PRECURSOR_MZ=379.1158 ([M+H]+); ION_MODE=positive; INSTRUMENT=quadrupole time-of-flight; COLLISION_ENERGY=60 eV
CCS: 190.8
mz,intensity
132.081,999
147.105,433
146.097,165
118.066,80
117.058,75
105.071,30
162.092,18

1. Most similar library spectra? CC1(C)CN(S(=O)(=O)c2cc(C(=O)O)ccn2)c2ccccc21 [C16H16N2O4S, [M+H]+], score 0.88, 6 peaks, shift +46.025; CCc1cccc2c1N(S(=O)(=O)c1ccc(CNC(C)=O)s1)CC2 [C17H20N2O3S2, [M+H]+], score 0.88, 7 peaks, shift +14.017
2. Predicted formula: C18H22N2O3S2
3. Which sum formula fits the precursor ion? C18H23N2O3S2+
4. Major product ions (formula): 147.105 C10H13N+, 146.097 C10H12N+, 132.081 C9H10N+, 118.066 C8H8N+, 117.058 C8H7N+
5. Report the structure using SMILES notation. CCc1cccc2c1N(S(=O)(=O)c1ccc(CCNC(C)=O)s1)CC2
